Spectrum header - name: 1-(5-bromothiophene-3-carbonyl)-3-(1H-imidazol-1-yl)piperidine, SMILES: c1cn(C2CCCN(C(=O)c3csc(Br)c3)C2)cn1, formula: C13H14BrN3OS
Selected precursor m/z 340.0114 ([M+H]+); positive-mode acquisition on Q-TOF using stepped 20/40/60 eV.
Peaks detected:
81.987 Th, 19
160.906 Th, 9
188.901 Th, 100
271.976 Th, 39
340.013 Th, 29
CCS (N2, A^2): 170.9
